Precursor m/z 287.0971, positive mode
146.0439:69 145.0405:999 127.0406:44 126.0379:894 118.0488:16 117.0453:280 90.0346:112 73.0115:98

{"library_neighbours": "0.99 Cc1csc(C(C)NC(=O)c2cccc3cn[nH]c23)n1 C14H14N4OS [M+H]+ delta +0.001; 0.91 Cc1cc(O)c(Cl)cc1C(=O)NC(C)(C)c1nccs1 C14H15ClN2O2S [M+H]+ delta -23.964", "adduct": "[M+H]+", "formula": "C14H14N4OS", "fragments": "145.0405 C8H5N2O+, 126.0379 C6H8NS+, 117.0453 C7H5N2+", "smiles": "Cc1cnc(C(C)NC(=O)c2cccc3cn[nH]c23)s1", "instrument": "Bruker timsTOF Pro 2", "collision_energy": "40 eV"}
